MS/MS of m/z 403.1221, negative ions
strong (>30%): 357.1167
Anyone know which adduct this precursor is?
[M+HCOO]-
Which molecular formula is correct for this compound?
C18H16F2N4O2
Any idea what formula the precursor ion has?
C19H17F2N4O4-
Parent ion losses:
CH2O2 (formic acid from the adduct) to 357.1167
Identify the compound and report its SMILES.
Cn1c(=O)[nH]c2ncc(-c3cccc(C(=O)NC4(C(F)F)CC4)c3)cc21
Which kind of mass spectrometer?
Orbitrap ID-X
Which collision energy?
NCE 15%
